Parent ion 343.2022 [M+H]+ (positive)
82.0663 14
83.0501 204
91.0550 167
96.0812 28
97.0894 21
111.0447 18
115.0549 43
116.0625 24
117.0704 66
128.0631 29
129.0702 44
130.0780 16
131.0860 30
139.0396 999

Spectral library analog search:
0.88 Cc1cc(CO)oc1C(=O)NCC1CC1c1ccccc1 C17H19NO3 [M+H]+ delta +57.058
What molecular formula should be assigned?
C20H26N2O3
Composition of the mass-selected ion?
C20H27N2O3+
Exercise: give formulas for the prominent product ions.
139.0396 C7H7O3+; 129.0702 C10H9+; 117.0704 C9H9+; 115.0549 C9H7+; 91.0550 C7H7+; 83.0501 C5H7O+
Structure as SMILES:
CN1CCCC(CNC(=O)c2oc(CO)cc2C)C1c1ccccc1
Instrument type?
Bruker timsTOF Pro 2
Collision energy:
60 eV
Collision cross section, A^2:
188.4
